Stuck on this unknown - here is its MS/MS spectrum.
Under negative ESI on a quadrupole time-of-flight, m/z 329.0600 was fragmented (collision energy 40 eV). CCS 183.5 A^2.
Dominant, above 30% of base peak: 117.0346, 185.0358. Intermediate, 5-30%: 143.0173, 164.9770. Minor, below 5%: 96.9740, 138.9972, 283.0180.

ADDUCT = [M-H]-
FORMULA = C16H14N2O4S
SMILES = CCOC(=O)Cc1csc(NC(=O)c2cc3ccccc3o2)n1
NAME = ethyl 2-[2-(1-benzofuran-2-amido)-1,3-thiazol-4-yl]acetate
